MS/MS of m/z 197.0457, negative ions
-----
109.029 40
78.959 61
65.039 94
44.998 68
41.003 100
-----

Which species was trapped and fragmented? [M+HCOO]-. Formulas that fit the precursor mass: C8H8O3 (+1.0 ppm), C6H10F2S (+2.4 ppm). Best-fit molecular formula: C8H8O3. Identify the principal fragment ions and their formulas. 109.029 C6H5O2-, 65.039 C5H5-, 41.003 C2HO-. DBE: 5. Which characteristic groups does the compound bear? ketone, phenol, benzene ring. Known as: 3',5'-Dihydroxyacetophenone. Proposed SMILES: CC(=O)c1cc(O)cc(O)c1. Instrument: Orbitrap ID-X. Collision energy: 60% (normalized).
